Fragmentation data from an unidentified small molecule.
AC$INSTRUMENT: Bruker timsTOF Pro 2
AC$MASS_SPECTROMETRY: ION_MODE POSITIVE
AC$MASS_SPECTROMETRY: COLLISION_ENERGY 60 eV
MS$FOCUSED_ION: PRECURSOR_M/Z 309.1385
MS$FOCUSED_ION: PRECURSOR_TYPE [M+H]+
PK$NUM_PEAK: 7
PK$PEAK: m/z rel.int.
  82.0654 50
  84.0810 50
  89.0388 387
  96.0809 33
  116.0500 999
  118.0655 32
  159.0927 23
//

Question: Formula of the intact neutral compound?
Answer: C14H20N4O2S
Question: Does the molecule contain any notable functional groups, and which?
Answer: tertiary amine; nitrile; sulfonamide; benzene ring; piperidine
Question: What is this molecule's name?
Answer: N-({1-[(2-cyanophenyl)methyl]piperidin-3-yl}methyl)aminosulfonamide
Question: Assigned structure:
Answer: C1CCN(Cc2ccccc2C#N)CC1CNS(N)(=O)=O
